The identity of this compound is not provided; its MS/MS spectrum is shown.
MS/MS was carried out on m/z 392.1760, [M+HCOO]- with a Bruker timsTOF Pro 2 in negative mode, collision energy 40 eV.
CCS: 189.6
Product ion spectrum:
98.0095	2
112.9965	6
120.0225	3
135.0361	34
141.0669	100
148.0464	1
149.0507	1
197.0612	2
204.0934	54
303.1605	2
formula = C17H22FN5O2
smiles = C(CCC)(NC(N)=O)C(=O)N1CCN(c2cccc(F)c2C#N)CC1
